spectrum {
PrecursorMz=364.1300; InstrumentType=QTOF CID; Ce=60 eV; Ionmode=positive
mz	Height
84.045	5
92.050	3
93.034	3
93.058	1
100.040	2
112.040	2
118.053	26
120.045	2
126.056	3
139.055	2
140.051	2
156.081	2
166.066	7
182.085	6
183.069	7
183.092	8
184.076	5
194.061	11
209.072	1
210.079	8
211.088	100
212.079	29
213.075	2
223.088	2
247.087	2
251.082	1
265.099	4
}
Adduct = [M+H]+
Fragments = 265.099 C16H13N2O2+; 211.088 C13H11N2O+; 210.079 C13H10N2O+; 194.061 C13H8NO+; 183.092 C12H11N2+; 182.085 C12H10N2+; 166.066 C12H8N+; 84.045 C4H6NO+
Formula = C20H17N3O4
Smiles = O=C(CCN1C(=O)CCC1=O)Nc1ccc(-c2nc3ccccc3o2)cc1
